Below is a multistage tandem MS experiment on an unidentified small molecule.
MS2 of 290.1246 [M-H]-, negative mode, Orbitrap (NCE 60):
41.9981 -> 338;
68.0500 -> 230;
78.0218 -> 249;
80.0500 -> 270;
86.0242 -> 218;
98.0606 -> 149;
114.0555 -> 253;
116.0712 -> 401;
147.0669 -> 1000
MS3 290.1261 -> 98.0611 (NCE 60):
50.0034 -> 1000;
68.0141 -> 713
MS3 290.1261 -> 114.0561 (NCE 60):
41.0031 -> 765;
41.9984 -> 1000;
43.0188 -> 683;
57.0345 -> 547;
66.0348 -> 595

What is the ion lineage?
C13H16N5O3- -(C8H8N4O2)-> C5H8NO-
C13H16N5O3- -(C8H8N4O)-> C5H8NO2-
Molecular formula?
C13H17N5O3
Resolved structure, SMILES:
Cc1nc2ccc(NC(=O)N3CC(O)CC3CO)cn2n1
